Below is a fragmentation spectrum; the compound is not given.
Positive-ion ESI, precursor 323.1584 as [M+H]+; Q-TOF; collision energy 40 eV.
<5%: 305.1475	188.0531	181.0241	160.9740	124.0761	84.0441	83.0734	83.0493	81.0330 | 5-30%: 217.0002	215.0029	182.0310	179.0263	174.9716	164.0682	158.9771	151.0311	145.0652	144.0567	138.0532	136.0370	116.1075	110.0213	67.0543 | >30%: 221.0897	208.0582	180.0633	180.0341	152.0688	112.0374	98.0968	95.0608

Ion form [M+H]+; neutral M computed as 323.1584 - 1.0073 = 322.1511.
The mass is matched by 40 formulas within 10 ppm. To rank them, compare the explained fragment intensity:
C14H21F3N2O3 +2.2 ppm, 89%
C17H20F2N2O2 +5.7 ppm, 88%
C12H18N8O3 +2.9 ppm, 84%
m/z 110.0213 is explained by C14H21F3N2O3 as C3H3F3N+; no subformula of C17H20F2N2O2 matches it.
Taking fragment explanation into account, C14H21F3N2O3 ranks highest (+2.2 ppm; RDBE 4).
With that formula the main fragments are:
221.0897 C9H12F3N2O+, loss of C5H10O2
208.0582 C8H9F3NO2+, loss of C6H13NO
180.0633 C7H9F3NO+, loss of C7H13NO2
152.0688 C6H9F3N+, loss of C8H13NO3
138.0532 C5H7F3N+, loss of C9H15NO3
112.0374 C3H5F3N+, loss of C11H17NO3
110.0213 C3H3F3N+, loss of C11H19NO3
98.0968 C6H12N+, loss of C8H10F3NO3
67.0543 C5H7+, loss of C9H15F3N2O3
Substructure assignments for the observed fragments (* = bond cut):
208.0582 *C(=O)C1CCCN(CC(F)(F)F)C1=O
180.0633 *C1CCCN(CC(F)(F)F)C1=O
138.0532 *CCCN(*)CC(F)(F)F
112.0374 *CN(*)CC(F)(F)F
Hence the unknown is CN(CC1CC(O)C1)C(=O)C1CCCN(CC(F)(F)F)C1=O, corresponding to C14H21F3N2O3.
